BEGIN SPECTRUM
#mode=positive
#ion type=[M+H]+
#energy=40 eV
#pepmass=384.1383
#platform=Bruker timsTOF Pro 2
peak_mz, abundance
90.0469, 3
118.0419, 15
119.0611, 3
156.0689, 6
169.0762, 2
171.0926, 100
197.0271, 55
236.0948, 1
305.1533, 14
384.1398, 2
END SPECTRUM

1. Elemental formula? C20H21N3O3S
2. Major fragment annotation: 305.1533 C19H19N3O+; 197.0271 C9H9O3S+; 171.0926 C11H11N2+
3. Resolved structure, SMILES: CS(=O)(=O)Cc1cccc(C(=O)N2CCCC2c2nc3ccccc3[nH]2)c1
4. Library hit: 2-{1-[3-(methanesulfonylmethyl)benzoyl]pyrrolidin-2-yl}-1H-1,3-benzodiazole
